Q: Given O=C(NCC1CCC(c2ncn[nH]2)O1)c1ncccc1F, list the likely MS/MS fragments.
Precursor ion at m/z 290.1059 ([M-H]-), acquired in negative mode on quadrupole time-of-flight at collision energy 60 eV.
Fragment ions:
big peaks, above 30% of base peak: 108.056 [C5H6N3-]
mid-size peaks, 5-30%: 76.019 [C5H2N-]	81.032	107.048
small peaks, below 5%: 80.050 [C5H6N-]	94.041 [C4H4N3-]	96.019 [C3H2N3O-]	96.024 [C5H3FN-]	118.041 [C6H4N3-]
